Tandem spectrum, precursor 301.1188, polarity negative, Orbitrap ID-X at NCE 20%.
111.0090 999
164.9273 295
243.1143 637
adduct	[M-H]-
formula	C16H18N2O4
smiles	Cc1ccc(OCC(=O)NCCNC(=O)c2ccco2)cc1
